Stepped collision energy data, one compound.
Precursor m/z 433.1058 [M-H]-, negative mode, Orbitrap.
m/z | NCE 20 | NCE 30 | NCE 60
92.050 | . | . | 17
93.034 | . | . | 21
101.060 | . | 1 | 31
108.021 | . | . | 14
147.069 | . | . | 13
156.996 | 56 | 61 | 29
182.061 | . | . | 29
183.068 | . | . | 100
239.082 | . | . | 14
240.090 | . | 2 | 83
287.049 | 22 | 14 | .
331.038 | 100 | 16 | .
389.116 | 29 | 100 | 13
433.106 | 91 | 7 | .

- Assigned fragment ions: 389.116 C19H21N2O5S-; 331.038 C15H11N2O5S-; 287.049 C14H11N2O3S-; 156.996 C6H5O3S-; 101.060 C5H9O2-; 93.034 C6H5O-; 92.050 C6H6N-
- From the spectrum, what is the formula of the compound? C20H22N2O7S
- What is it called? Sivelestat
- Annotated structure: CC(C)(C)C(=O)Oc1ccc(S(=O)(=O)Nc2ccccc2C(=O)NCC(=O)O)cc1
